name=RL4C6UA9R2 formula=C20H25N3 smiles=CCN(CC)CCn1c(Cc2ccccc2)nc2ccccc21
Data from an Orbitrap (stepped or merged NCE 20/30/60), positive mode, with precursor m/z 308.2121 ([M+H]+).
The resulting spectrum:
M/Z	RA	ion
100.1116	100	C6H14N+
308.2122	25	C20H26N3+
72.0804	22	C4H10N+
44.0493	12	C2H6N+
91.0539	3	C7H7+
235.1229	2	C16H15N2+
